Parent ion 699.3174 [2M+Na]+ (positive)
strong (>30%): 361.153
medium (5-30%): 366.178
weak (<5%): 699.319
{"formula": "C20H22N2O3", "instrument": "Bruker timsTOF Pro 2", "collision_energy": "20 eV", "ccs": "258.8"}
